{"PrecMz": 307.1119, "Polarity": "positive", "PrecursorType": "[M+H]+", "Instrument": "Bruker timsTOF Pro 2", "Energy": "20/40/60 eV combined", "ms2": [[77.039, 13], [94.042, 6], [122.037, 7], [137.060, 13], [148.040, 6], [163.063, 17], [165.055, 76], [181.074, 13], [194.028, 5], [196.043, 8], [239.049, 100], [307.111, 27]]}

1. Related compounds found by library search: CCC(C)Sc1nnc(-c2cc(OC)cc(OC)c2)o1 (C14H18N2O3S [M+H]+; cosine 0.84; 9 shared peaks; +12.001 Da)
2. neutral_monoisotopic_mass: 306.1038
3. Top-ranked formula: C15H18N2O3S
4. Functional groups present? methoxy; thioether; benzene ring
5. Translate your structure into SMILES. O(C)c1ccc(-c2nnc(SC3CCCC3)o2)cc1OC
6. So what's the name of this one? 2-(cyclopentylsulfanyl)-5-(3,4-dimethoxyphenyl)-1,3,4-oxadiazole
